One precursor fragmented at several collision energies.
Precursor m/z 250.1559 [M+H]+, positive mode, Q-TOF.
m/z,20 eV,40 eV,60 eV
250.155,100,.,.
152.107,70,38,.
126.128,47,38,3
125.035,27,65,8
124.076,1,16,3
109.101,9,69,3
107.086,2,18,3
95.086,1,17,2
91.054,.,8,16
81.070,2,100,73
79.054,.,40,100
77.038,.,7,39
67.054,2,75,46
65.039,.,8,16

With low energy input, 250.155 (C13H20N3O2+) is the prominent product ion; with high energy input, 79.054 (C6H7+) is.
Elemental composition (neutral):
C13H19N3O2
Annotated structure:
Cc1cc(NC(=O)N2CCC3(CCC3)CC2)no1
